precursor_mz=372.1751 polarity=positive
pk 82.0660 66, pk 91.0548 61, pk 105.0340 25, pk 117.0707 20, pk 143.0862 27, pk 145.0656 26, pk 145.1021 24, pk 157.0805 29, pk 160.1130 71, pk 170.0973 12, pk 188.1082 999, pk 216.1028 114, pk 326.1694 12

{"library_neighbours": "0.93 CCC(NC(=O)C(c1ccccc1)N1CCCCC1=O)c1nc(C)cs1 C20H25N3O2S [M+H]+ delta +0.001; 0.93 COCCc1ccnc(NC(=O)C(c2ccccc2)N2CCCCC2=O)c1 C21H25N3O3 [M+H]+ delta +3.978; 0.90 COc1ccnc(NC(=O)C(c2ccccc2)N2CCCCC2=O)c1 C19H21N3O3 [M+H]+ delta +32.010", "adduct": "[M+H]+", "formula": "C20H25N3O2S", "fragments": "216.1028 C13H14NO2+; 188.1082 C12H14NO+; 160.1130 C11H14N+; 91.0548 C7H7+; 82.0660 C5H8N+", "groups": "amide, lactam, benzene ring, thiazole", "smiles": "CC(C)(C)c1cnc(NC(=O)C(c2ccccc2)N2CCCCC2=O)s1", "instrument": "Bruker timsTOF Pro 2", "collision_energy": "40 eV", "ccs": "193.7"}
